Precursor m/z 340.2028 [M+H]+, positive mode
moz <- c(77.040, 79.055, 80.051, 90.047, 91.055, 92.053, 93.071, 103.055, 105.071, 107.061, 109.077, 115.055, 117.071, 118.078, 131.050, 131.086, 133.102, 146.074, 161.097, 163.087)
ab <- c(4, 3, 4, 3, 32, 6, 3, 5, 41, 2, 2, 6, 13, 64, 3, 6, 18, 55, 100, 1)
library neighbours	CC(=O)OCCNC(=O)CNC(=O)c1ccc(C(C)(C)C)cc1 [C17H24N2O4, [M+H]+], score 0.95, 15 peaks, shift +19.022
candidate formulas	C12H27ClFN7O (+1.6 ppm), C20H25N3O2 (+2.5 ppm), C17H29ClF3N (+4.3 ppm), C17H26F5N (-8.9 ppm), C25H25N (-9.4 ppm); 29 CHNOPSFCl formulas within 10 ppm
formula	C20H25N3O2
precursor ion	C20H26N3O2+
rdbe	10
name	3-[(4-tert-butylphenyl)formamido]-N-[(pyridin-4-yl)methyl]propanamide
smiles	CC(C)(C)c1ccc(C(=O)NCCC(=O)NCc2ccncc2)cc1
instrument	Bruker timsTOF Pro 2
collision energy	60 eV
ccs	180.6
